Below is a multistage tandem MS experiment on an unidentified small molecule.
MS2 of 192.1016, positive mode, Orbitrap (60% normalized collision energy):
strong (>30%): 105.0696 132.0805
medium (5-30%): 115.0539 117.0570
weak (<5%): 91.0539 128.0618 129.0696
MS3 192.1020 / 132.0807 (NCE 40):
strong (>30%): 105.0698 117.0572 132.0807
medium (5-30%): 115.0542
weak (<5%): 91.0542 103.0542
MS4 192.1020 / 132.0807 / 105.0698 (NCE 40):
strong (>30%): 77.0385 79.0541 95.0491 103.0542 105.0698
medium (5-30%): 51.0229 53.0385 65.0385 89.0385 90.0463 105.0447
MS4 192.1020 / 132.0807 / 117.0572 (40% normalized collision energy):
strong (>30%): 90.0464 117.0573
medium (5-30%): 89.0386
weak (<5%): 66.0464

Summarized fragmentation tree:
C11H14NO2+, minus C2H4O2 gives C9H10N+, minus CHN gives C8H9+
C11H14NO2+, minus C2H4O2 gives C9H10N+, minus CH3 gives C8H7N+
{"adduct": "[M+H]+", "formula": "C11H13NO2", "smiles": "c12ccccc1C(CC(=O)O)NCC2"}
